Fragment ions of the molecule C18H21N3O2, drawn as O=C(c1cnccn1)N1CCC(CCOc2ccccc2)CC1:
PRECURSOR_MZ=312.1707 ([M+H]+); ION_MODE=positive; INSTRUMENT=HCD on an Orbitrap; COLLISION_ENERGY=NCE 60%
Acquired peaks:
[52.0179, 7%] <C3H2N+>;
[55.0540, 3%] <C4H7+>;
[67.0539, 13%] <C5H7+>;
[95.0488, 3%] <C6H7O+>;
[95.0851, 6%] <C7H11+>;
[97.0392, 100%];
[125.0341, 32%];
[136.0502, 7%] <C6H6N3O+>
